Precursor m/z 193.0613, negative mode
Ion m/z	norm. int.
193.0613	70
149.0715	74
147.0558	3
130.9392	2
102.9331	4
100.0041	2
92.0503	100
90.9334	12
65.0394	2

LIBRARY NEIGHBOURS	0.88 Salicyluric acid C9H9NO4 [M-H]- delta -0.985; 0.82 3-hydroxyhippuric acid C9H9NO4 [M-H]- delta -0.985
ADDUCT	[M-H]-
CANDIDATE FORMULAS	C7H12F2N2S (-1.8 ppm), C9H10N2O3 (-2.9 ppm)
FORMULA	C9H10N2O3
NEUTRAL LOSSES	CO2 (carbon dioxide) to 149.0715
CLASS	Benzenoids > Benzene and substituted derivatives > Benzoic acids and derivatives
NP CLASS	Amino acids and Peptides > Small peptides
SMILES	Nc1ccc(C(=O)NCC(=O)O)cc1
NAME	4-Aminohippuric acid
REPORTED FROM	Daphnia magna
INSTRUMENT	Orbitrap ID-X, MSn scans merged into one pseudo-MS2
COLLISION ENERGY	merged NCE 20/30/40/60
